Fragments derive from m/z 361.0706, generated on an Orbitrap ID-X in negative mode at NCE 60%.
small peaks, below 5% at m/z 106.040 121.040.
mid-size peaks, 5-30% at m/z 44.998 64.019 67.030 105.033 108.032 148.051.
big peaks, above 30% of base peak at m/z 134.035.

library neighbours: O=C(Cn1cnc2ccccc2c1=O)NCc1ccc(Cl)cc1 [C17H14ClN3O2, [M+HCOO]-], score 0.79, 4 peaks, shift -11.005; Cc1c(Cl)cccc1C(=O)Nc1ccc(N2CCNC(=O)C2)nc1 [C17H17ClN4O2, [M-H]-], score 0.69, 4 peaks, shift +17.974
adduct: [M+HCOO]-
neutral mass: 316.0727
candidate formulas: C15H13ClN4O2 (-1.0 ppm), C12H17Cl2F3N2 (+1.0 ppm), C13H14F6S (+1.1 ppm), C20H12O4 (-3.7 ppm), C18H11F3O2 (+4.1 ppm); 38 CHNOPSFCl formulas within 5 ppm
formula: C15H13ClN4O2
fragments: 106.040 C5H4N3-; 105.033 C5H3N3-
rdbe: 11
smiles: O=C(Cn1ccn2nccc2c1=O)NCc1ccc(Cl)cc1
